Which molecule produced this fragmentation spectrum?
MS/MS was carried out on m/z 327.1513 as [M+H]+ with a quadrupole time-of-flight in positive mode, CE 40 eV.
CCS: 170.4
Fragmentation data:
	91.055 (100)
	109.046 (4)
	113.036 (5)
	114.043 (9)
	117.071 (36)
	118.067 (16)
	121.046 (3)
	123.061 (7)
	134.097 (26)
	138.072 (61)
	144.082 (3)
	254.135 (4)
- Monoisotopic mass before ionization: 326.1431
- Precursor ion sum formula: C19H20FN2O2+
- Label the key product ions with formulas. 138.072 C8H9FN+; 123.061 C8H8F+; 114.043 C4H6N2O2+
- What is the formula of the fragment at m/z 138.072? C8H9FN+
- Loss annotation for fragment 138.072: C11H11NO2
- Structurally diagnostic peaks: 109.046 = fluorobenzyl
- Which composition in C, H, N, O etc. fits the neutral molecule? C19H19FN2O2
- Compute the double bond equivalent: 11
- Which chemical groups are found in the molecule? lactam; benzene ring; piperazine; aryl fluoride
- Assigned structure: N1C(=O)C(CCc2ccccc2)NC(=O)C1Cc1cccc(F)c1
- Common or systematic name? (6R)-3-[(3-fluorophenyl)methyl]-6-(2-phenylethyl)piperazine-2,5-dione
